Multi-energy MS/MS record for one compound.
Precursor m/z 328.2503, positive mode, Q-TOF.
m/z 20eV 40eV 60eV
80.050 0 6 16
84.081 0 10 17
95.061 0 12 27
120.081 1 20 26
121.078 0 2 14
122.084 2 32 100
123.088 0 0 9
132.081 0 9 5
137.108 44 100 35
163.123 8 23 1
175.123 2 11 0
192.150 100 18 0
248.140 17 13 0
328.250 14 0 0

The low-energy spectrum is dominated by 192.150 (C11H18N3+), the high-energy spectrum by 122.084 (C7H10N2+).
Adduct: [M+H]+
Formula: C19H29N5
Smiles: c1ncccc1C1C(CNCc2c[nH]nc2C(C)(C)C)CCN1C
